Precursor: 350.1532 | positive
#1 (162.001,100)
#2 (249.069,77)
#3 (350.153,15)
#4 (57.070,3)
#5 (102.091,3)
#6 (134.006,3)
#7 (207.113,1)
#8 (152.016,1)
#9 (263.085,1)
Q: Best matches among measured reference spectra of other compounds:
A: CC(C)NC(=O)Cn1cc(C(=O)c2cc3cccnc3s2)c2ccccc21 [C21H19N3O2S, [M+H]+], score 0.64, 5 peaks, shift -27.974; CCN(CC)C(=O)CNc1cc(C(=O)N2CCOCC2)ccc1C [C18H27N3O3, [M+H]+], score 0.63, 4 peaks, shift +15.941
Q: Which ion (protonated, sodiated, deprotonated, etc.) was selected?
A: [M+H]+
Q: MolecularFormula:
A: C17H23N3O3S
Q: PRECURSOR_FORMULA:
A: C17H24N3O3S+
Q: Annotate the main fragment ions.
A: 249.069 C12H13N2O2S+, 162.001 C8H4NOS+, 57.070 C4H9+
Q: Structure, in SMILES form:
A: CC(C)(C)C(=O)NC(=S)Nc1ccc(C(=O)N2CCOCC2)cc1
Q: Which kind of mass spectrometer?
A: Orbitrap ID-X
Q: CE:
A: NCE 20/30/60 merged
